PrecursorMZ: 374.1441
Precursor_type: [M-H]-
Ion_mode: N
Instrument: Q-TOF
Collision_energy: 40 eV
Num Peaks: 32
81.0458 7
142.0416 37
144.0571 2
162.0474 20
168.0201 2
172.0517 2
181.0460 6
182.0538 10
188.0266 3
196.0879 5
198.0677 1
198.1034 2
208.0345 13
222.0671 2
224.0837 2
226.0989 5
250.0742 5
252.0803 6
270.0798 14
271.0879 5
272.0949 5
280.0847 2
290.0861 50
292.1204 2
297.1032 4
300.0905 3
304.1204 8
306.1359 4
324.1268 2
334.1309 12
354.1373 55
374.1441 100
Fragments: 354.1373 C18H17FN5O2-, 334.1309 C18H16N5O2-, 290.0861 C13H10F2N5O-, 270.0798 C13H9FN5O-, 208.0345 C9H4F2N3O-, 182.0538 C8H6F2N3-, 162.0474 C8H5FN3-, 142.0416 C8H4N3-
Formula: C18H19F2N5O2
Smiles: Cc1c(C(=O)Nc2ccc3[nH]c(C(F)F)nc3c2)cnn1C1CCOCC1
